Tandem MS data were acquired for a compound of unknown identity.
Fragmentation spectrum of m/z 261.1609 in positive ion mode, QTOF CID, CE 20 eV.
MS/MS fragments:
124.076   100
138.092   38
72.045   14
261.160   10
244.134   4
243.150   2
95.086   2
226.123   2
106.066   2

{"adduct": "[M+H]+", "formula": "C15H20N2O2", "smiles": "Cc1ccc(O)c(NC(=O)C2C3CCC(C3)C2N)c1"}
